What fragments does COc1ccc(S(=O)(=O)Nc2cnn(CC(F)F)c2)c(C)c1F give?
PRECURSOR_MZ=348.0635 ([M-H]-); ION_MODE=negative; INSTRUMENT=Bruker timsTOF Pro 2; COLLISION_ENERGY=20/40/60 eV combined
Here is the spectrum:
-----
mz=119.051 int=7
mz=124.033 int=14
mz=139.057 int=20
mz=140.028 int=7
mz=150.036 int=15
mz=203.019 int=24
mz=216.065 int=41
mz=348.064 int=100
-----
